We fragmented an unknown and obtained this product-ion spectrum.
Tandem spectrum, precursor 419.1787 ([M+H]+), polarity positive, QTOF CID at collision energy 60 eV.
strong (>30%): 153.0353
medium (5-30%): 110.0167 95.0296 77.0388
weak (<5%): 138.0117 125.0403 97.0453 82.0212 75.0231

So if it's [M+H]+, the molecule itself is 419.1787 - 1.0073 = 418.1714 Da.
Accurate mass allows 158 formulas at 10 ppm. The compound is C22H24F2N2O4 (+2.4 ppm, 11 rings plus double bonds).
Observed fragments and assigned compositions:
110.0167 C6H3FO+, loss of C16H22FN2O3
97.0453 C6H6F+, loss of C16H19FN2O4
95.0296 C6H4F+, loss of C16H21FN2O4
77.0388 C6H5+, loss of C16H20F2N2O4; phenyl
So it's C(=O)(c1ccc(OC)cc1F)N1CC(C)N(C(=O)c2ccc(OC)cc2F)C(C)C1, which fits C22H24F2N2O4.
